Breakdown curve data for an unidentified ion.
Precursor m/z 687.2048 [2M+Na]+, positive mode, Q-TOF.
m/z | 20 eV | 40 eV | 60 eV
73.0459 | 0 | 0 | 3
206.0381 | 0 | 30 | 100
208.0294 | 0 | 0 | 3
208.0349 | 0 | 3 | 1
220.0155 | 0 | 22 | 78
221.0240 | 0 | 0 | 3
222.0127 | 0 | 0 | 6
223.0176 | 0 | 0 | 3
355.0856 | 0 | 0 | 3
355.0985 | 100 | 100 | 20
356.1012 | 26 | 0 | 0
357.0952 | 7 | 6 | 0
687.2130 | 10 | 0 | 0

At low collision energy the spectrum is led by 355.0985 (C18H20NaO4S+); at high energy, 206.0381 (C9H11NaO2S+) takes over.
Formula	C18H20O4S
Smiles	CCOc1ccccc1CS(=O)Cc1cccc2c1OCCO2
